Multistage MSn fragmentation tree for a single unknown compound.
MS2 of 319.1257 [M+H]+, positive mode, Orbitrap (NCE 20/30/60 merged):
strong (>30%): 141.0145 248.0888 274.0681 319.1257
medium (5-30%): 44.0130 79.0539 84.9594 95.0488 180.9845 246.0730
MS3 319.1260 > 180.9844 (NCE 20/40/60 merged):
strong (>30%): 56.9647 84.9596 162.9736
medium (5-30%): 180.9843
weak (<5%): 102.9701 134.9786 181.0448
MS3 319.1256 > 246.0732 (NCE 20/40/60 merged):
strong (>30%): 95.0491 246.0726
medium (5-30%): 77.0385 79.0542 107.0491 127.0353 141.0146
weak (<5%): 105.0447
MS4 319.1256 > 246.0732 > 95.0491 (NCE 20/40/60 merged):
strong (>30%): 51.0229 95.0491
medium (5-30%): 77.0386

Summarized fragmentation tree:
C17H17F2N2O2+ -(C3H7NO)-> C14H10F2NO+
What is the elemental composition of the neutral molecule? C17H16F2N2O2
Give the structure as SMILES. CCNC(=O)c1ccc(C)c(NC(=O)c2cccc(F)c2F)c1
